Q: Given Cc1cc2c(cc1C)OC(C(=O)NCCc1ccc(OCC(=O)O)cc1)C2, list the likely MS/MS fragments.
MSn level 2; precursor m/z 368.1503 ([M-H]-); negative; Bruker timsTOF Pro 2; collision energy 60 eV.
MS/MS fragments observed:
147.0813[1.00] = C10H11O-; 190.0857[0.33] = C11H12NO2-; 172.0758[0.26] = C11H10NO-; 145.0656[0.10] = C10H9O-
